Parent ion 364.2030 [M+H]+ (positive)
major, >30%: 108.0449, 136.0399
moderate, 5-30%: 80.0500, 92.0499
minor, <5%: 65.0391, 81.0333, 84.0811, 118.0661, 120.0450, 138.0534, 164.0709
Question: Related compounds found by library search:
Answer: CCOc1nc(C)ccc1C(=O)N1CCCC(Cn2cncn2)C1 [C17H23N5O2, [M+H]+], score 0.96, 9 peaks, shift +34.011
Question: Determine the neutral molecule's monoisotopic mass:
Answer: 363.1947
Question: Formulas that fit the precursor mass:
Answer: C9H24F3N9O3 (+0.8 ppm), C11H28ClF2N7O2 (-1.1 ppm), C22H25N3O2 (+2.9 ppm), C19H29N3O2S (-6.4 ppm), C15H22FN9O (+7.1 ppm); 41 CHNOPSFCl formulas within 10 ppm
Question: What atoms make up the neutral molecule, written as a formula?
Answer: C22H25N3O2
Question: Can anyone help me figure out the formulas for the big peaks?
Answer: 164.0709 C9H10NO2+; 136.0399 C7H6NO2+; 120.0450 C7H6NO+; 108.0449 C6H6NO+; 92.0499 C6H6N+; 80.0500 C5H6N+
Question: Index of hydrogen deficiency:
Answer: 12
Question: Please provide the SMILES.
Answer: CCOc1nc(C)ccc1C(=O)N1CCC(c2c[nH]c3ccccc23)CC1
Question: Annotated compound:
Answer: 3-[1-(2-ethoxy-6-methylpyridine-3-carbonyl)piperidin-4-yl]-1H-indole
Question: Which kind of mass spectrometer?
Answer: Bruker timsTOF Pro 2
Question: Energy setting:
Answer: 60 eV
Question: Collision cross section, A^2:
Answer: 195.6
